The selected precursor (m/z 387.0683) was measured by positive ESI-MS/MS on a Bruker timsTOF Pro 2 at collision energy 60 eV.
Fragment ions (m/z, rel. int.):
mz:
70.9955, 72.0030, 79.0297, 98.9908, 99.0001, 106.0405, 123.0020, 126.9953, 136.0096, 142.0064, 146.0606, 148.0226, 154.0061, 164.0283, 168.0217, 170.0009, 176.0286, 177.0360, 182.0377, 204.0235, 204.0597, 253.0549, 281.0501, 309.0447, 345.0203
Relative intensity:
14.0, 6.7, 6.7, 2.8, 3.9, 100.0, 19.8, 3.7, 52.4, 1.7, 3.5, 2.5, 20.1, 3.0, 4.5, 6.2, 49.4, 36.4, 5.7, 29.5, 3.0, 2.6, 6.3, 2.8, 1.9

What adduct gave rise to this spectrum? [M+H]+. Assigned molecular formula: C18H15ClN4O2S. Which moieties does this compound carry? amide, benzene ring, thiazole, pyrimidine, aryl chloride. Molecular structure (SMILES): c12cccc(Cl)c1OC(C)CN2C(=O)c1sc(-c2ncccn2)nc1C.
